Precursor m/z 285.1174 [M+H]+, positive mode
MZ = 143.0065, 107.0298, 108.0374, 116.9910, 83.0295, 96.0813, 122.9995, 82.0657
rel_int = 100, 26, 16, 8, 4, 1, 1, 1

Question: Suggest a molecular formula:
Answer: C14H18ClFN2O
Question: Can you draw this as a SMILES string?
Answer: NC(=O)CC1CCCN(Cc2cc(F)ccc2Cl)C1
Question: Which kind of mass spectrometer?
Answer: Bruker timsTOF Pro 2
Question: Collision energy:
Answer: 60 eV
Question: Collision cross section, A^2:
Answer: 160.7
